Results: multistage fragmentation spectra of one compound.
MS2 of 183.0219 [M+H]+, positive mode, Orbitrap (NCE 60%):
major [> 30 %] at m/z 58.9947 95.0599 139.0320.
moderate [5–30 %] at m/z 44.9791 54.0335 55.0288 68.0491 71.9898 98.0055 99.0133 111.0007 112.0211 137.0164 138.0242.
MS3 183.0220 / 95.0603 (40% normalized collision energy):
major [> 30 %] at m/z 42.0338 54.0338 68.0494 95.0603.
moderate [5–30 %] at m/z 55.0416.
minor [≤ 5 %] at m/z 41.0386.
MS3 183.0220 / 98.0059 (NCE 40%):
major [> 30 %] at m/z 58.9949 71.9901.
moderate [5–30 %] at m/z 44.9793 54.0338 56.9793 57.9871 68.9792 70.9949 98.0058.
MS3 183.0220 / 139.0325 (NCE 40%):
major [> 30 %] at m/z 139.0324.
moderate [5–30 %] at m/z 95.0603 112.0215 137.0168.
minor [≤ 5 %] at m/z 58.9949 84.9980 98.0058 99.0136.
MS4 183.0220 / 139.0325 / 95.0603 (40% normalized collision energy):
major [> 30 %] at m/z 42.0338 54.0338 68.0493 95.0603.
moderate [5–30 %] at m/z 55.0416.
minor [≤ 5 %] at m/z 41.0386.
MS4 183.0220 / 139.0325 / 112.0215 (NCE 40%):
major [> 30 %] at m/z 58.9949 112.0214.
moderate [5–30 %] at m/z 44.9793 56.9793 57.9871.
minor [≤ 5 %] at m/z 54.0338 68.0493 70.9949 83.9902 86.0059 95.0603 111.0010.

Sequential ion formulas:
C7H7N2O2S+, minus CO2 gives C6H7N2S+, minus CS gives C5H7N2+
C7H7N2O2S+, minus CO2 gives C6H7N2S+, minus CHN gives C5H6NS+
Q: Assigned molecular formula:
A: C7H6N2O2S
Q: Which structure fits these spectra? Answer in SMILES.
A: Cc1nc2sccn2c1C(=O)O
